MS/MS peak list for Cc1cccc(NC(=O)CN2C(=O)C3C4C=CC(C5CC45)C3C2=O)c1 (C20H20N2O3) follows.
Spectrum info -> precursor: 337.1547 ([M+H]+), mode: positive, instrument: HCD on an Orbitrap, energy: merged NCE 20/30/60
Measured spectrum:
over 30%:
110.023,202.086,220.097,230.081
5 to 30%:
91.054,105.070,108.081,117.070,145.065,245.092,337.154
up to 5%:
82.028,120.081,129.070,131.085,156.081,227.082,319.145
